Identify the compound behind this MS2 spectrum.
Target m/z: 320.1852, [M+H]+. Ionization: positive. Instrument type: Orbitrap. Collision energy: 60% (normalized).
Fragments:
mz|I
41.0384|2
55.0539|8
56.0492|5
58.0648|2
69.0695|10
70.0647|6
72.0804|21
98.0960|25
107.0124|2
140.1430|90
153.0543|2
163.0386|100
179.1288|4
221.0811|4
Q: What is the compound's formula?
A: C18H25NO4
Q: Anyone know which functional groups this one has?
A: ester, tertiary amine, benzene ring, piperidine
Q: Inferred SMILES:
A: CC1CCN(CC(C)OC(=O)c2ccc3c(c2)OCCO3)CC1
